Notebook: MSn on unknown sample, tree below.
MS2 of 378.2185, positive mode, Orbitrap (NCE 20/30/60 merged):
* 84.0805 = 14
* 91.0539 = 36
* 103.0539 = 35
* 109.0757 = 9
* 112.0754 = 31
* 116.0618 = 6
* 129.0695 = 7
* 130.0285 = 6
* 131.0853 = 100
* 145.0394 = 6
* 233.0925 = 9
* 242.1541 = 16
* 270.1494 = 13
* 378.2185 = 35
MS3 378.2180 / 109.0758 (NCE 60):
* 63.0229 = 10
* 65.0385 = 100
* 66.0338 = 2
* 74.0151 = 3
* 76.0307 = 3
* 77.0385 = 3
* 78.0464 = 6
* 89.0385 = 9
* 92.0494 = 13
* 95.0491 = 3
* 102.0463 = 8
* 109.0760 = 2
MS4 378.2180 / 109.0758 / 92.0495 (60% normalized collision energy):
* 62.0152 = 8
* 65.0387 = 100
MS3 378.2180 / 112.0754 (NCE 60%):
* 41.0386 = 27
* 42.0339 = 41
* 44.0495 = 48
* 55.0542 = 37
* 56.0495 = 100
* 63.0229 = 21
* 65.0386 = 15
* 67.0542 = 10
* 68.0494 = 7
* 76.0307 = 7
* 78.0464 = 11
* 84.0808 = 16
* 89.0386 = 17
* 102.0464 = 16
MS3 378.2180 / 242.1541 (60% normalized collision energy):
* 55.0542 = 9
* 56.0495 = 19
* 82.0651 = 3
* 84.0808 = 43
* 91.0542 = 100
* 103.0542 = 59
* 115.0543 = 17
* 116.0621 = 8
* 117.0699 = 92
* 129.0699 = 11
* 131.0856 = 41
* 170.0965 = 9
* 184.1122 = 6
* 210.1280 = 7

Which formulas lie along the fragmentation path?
C23H28N3O2+, minus C17H19NO2 gives C6H9N2+, minus H3N gives C6H6N+
C23H28N3O2+, minus C17H18N2O gives C6H10NO+
C23H28N3O2+, minus C7H8N2O gives C16H20NO+
1. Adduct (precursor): [M+H]+
2. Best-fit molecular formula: C23H27N3O2
3. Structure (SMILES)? Cc1ccc(NC(=O)C2CCCN(C(=O)C3(c4ccccc4)CCC3)C2)nc1
